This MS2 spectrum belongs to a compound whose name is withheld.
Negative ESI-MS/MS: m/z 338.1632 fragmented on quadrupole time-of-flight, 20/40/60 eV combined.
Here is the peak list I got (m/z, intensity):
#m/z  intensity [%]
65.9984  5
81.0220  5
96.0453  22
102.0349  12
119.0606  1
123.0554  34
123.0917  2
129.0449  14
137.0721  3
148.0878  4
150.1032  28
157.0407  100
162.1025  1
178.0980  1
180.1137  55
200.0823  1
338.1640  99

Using [M-H]-, the arithmetic 338.1632 + 1.0073 gives 339.1705 Da for M.
Taking C18H21N5O2 from the 32 candidates at 10 ppm (+2.8 ppm error, RDBE 11).
Subformula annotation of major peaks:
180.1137 C9H14N3O-, loss of C9H6N2O
157.0407 C9H5N2O-, loss of C9H15N3O
150.1032 C8H12N3-, loss of C10H8N2O2
123.0554 C6H7N2O-, loss of C12H13N3O
96.0453 C5H6NO-, loss of C13H14N4O
Fragment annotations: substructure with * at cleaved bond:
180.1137 *N1CCOC(C)(c2cnn(C)c2)C1
157.0407 *C(=O)NCc1cccc(C#N)c1
123.0554 *OC(*)(C)c1cnn(C)c1
96.0453 *N1CCOC(*)(C)C1
Identified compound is N-[(3-cyanophenyl)methyl]-2-methyl-2-(1-methyl-1H-pyrazol-4-yl)morpholine-4-carboxamide; C18H21N5O2; Cn1cc(C2(C)CN(C(=O)NCc3cccc(C#N)c3)CCO2)cn1
